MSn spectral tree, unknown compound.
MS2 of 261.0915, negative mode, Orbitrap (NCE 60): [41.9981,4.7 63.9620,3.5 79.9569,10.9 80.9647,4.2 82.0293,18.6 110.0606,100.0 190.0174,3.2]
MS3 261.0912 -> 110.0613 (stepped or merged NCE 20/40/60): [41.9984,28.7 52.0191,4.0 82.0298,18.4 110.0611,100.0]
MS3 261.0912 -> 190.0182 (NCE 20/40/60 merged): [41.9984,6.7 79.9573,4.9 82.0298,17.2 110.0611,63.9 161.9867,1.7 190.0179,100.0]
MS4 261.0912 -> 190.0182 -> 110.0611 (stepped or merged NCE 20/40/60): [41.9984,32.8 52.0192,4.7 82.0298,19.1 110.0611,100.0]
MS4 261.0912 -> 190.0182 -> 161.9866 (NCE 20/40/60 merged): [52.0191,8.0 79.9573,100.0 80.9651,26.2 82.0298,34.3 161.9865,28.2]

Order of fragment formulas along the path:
C10H17N2O4S- -(C4H9NO3S)-> C6H8NO-
C10H17N2O4S- -(C4H9N)-> C6H8NO4S- -(O3S)-> C6H8NO-
C10H17N2O4S- -(C4H9N)-> C6H8NO4S- -(C2H4)-> C4H4NO4S-
{"adduct": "[M-H]-", "formula": "C10H18N2O4S", "smiles": "O=C(O)C1CCC(NS(=O)(=O)N2CCCC2)C1"}
